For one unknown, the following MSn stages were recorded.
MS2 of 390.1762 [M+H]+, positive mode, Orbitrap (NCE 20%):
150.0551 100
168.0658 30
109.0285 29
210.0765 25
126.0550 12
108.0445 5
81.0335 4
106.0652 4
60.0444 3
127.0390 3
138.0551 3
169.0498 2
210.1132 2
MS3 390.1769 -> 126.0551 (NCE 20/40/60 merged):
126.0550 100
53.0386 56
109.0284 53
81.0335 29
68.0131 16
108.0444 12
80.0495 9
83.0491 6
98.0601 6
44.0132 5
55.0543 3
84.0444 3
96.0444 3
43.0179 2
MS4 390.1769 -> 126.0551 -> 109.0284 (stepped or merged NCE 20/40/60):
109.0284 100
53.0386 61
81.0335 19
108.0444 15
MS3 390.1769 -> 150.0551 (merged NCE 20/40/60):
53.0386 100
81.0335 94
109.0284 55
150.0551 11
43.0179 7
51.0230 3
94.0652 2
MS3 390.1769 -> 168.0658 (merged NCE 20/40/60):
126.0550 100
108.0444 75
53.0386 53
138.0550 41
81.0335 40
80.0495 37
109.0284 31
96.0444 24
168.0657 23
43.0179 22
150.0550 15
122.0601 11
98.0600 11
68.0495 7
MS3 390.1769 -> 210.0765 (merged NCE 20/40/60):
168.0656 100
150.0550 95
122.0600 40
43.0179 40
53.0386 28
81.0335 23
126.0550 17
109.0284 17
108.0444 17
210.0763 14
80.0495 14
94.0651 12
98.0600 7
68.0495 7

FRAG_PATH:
C17H28NO9+ -(C11H20O7)-> C6H8NO2+ -(H3N)-> C6H5O2+
C17H28NO9+ -(C9H20O7)-> C8H8NO2+
C17H28NO9+ -(C9H18O6)-> C8H10NO3+
C17H28NO9+ -(C7H16O5)-> C10H12NO4+
Formula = C17H27NO9
Class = Organic oxygen compounds > Organooxygen compounds > Carbohydrates and carbohydrate conjugates
Smiles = CC(=O)NC1C(OC(C)C)OC(COC(C)=O)C(OC(C)=O)C1OC(C)=O
